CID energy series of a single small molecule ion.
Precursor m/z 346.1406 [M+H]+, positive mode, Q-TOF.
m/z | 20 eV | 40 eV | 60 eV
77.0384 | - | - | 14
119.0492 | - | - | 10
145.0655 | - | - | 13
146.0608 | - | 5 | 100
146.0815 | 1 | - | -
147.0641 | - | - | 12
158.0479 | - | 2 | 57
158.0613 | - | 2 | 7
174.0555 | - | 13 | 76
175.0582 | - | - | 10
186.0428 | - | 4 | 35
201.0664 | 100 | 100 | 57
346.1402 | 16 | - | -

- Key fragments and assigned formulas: 201.0664 C11H9N2O2+, 186.0428 C10H6N2O2+, 158.0479 C9H6N2O+, 77.0384 C6H5+
- Write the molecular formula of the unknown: C17H19N3O5
- Give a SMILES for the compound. n1[nH]cc(C(=O)N2CCOC(CC(=O)O)C2)c1-c1ccc(OC)cc1
